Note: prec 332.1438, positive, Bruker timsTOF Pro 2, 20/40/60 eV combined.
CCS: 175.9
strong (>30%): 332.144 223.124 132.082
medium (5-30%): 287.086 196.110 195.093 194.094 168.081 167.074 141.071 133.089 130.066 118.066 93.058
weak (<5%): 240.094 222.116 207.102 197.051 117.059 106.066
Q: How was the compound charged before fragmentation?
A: [M+H]+
Q: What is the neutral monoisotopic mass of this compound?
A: 331.1354
Q: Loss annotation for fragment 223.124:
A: C2H7NO2S
Q: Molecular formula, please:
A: C17H21N3O2S
Q: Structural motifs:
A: aniline nitrogen; sulfonamide; benzene ring; pyridine
Q: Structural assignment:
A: c1(S(=O)(=O)N(C)C)ccc2c(c1)N(Cc1ccccn1)CCC2
